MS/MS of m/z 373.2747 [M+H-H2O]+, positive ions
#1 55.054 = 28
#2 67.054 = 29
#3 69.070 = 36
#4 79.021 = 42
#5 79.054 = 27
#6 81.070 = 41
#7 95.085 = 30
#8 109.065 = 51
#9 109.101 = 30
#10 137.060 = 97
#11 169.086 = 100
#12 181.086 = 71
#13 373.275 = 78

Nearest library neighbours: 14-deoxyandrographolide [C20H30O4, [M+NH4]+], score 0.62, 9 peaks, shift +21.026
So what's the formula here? C24H38O4
Elemental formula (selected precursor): C24H37O3+
Fragmentation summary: 181.086 C10H13O3+, 169.086 C9H13O3+, 137.060 C8H9O2+, 109.065 C7H9O+, 81.070 C6H9+
Pathway/superclass/class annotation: Terpenoids; Meroterpenoids
Name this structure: antroquinonol
Give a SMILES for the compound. COC1=C(OC)C(O)C(CC=C(C)CCC=C(C)CCC=C(C)C)C(C)C1=O
Organism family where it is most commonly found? Polyporaceae
Which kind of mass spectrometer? Orbitrap ID-X
Which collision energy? merged NCE 20/30/60
